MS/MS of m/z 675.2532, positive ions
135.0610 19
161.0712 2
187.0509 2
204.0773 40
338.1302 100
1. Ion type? [2M+H]+
2. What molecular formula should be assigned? C19H16FN3O2
3. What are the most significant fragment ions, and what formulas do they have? 338.1302 C19H17FN3O2+; 204.0773 C10H10N3O2+; 135.0610 C9H8F+
4. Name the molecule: N-(6-fluoro-2,3-dihydro-1H-inden-1-yl)-3-(5-methyl-1,3,4-oxadiazol-2-yl)benzamide
5. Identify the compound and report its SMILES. Cc1nnc(-c2cccc(C(=O)NC3CCc4ccc(F)cc43)c2)o1
6. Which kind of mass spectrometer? Bruker timsTOF Pro 2
7. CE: stepped 20/40/60 eV
8. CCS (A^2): 252.8
